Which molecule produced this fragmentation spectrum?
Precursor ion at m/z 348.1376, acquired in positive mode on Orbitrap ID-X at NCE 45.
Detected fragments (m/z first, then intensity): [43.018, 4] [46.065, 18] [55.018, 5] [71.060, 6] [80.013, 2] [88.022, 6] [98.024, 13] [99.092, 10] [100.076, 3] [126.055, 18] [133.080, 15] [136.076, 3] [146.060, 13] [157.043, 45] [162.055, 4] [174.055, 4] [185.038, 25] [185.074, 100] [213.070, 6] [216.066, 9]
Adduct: [M+H]+
Formula: C17H21N3O3S
Smiles: C1(=O)C(CC(=O)Nc2ccc(C(C)=O)cc2)SC(=NCC)N1CC
